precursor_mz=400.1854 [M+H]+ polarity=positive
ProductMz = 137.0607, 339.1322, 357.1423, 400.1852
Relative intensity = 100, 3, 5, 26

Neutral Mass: 399.1770
Formula: C19H24F3N3O3
Smiles: COc1ccc(CN2CCOCC2c2c(C)nn(CC(F)(F)F)c2C)cc1O
Name: 5-({3-[3,5-dimethyl-1-(2,2,2-trifluoroethyl)-1H-pyrazol-4-yl]morpholin-4-yl}methyl)-2-methoxyphenol
Instrument: Bruker timsTOF Pro 2
Collision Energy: 20 eV
Ccs: 190.6
